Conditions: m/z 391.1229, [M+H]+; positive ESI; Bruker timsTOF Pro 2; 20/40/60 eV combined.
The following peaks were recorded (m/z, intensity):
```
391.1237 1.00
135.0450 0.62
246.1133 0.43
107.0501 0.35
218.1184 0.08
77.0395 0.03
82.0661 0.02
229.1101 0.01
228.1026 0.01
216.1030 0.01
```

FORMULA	C20H20ClFN2O3
SMILES	O=C(O)c1ccc(CN2CCC(C(=O)Nc3ccc(F)c(Cl)c3)CC2)cc1
NAME	4-({4-[(3-chloro-4-fluorophenyl)carbamoyl]piperidin-1-yl}methyl)benzoic acid
